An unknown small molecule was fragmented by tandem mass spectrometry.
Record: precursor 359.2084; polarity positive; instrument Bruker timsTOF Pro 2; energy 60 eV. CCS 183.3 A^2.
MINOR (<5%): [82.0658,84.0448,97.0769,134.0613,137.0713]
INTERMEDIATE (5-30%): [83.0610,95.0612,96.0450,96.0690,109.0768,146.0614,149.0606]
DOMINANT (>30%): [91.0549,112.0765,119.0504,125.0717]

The [M+H]+ assignment implies a neutral mass of 359.2084 - 1.0073 = 358.2011 Da.
10 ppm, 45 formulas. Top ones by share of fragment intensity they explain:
C12H26N10OS -0.1 ppm, 100%
C19H26N4O3 +1.8 ppm, 100%
C13H27N8O2P +4.6 ppm, 100%
C12H23FN10O2 +6.1 ppm, 100%
C14H24F2N8O -8.3 ppm, 100%
Candidate C19H26N4O3 preferred (+1.8 ppm, RDBE 9); candidates such as C12H26N10OS achieve the same coverage only with more heteroatom kinds.
Assigned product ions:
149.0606 C9H9O2+, loss of C10H18N4O
125.0717 C6H9N2O+, loss of C13H18N2O2
119.0504 C8H7O+, loss of C11H20N4O2
112.0765 C6H10NO+, loss of C13H17N3O2
109.0768 C6H9N2+, loss of C13H18N2O3
96.0690 C5H8N2+, loss of C14H19N2O3
91.0549 C7H7+, loss of C12H20N4O3; benzyl/tropylium
Fragmentation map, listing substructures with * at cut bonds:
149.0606 *C(=O)c1ccccc1COC
125.0717 *NCC1OCCN(C)C1*
119.0504 *c1ccccc1COC
112.0765 *CC1OCCN(C)C1*
Everything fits COCc1ccccc1C(=O)NCC1OCCN(C)C1c1cncn1C, a C19H26N4O3 molecule.
